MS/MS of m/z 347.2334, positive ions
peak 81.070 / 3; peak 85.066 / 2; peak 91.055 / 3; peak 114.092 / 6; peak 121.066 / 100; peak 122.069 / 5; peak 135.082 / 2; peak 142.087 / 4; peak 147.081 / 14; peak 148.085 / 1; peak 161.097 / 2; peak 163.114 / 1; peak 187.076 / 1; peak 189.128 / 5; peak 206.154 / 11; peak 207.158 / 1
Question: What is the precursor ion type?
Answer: [M+H]+
Question: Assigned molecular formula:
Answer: C20H30N2O3
Question: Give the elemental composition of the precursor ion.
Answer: C20H31N2O3+
Question: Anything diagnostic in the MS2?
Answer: 91.055 = benzyl/tropylium
Question: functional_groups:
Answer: amide; methoxy; benzene ring
Question: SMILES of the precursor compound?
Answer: COc1ccc(C2CCCCCN2C(=O)CNC(=O)C(C)(C)C)cc1
Question: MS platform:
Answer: Bruker timsTOF Pro 2
Question: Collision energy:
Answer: 40 eV
Question: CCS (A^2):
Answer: 184.8
